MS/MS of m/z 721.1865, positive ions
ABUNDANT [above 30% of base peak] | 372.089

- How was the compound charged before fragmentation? [2M+Na]+
- Neutral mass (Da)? 349.0984
- Chemical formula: C17H19NO5S
- Annotate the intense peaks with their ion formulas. 372.089 C17H19NNaO5S+
- MS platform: Bruker timsTOF Pro 2
- Energy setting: 40 eV
- CCS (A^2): 261.1
